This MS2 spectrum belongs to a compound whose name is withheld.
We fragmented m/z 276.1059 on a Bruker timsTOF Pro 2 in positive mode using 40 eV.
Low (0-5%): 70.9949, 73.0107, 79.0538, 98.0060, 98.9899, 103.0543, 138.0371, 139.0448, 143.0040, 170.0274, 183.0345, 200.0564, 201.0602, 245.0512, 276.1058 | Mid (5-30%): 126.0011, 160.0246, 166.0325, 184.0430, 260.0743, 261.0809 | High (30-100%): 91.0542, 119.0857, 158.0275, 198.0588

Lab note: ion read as [M+H]+, so M = 276.1059 - 1.0073 = 275.0986 Da.
A 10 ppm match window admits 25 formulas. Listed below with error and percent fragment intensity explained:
C13H11F2N5 +1.4 ppm, 81%
C12H18FNO3S -1.9 ppm, 86%
C15H17NO2S +2.3 ppm, 91%
C10H12F3N5O -2.8 ppm, 76%
C12H21NO2S2 -10.0 ppm, 87%
With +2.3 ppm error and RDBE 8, C15H17NO2S fits the fragments better than the alternatives.
Fragments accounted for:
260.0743 C14H14NO2S+, loss of CH4
198.0588 C9H12NO2S+, loss of benzene (C6H6)
158.0275 C6H8NO2S+, loss of C9H10
126.0011 C5H4NOS+, loss of C10H14O
119.0857 C9H11+, loss of C6H7NO2S
Structure: COC(=O)c1sc(C(C)(C)c2ccccc2)nc1C (C15H17NO2S).
